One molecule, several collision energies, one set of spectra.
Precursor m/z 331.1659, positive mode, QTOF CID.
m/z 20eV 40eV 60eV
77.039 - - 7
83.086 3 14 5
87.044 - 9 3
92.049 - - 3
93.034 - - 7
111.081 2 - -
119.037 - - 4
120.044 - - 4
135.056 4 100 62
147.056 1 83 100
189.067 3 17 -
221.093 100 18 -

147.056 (C8H7N2O+) becomes the base peak at high energy, while 221.093 (C11H13N2O3+) holds that role at low energy.
ADDUCT: [M+H]+
FRAGMENTS: 221.093 C11H13N2O3+, 189.067 C10H9N2O2+, 147.056 C8H7N2O+, 135.056 C7H7N2O+, 83.086 C6H11+
FORMULA: C18H22N2O4
SMILES: c1(N(CCC(=O)OC)C(=O)CC2CCCC2)nc2ccccc2o1
